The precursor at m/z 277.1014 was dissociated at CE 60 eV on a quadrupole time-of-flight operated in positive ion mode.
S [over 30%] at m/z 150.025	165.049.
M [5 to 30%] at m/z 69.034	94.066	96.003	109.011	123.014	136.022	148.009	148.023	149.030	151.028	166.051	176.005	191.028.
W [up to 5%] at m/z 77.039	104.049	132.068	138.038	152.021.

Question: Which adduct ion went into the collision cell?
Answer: [M+H]+
Question: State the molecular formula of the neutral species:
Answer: C14H16N2O2S
Question: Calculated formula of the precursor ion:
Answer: C14H17N2O2S+
Question: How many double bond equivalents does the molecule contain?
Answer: 8
Question: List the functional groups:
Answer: benzene ring; thiazole
Question: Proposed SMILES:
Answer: O1CCC(C(=O)N=c2sc3ccccc3n2C)C1C
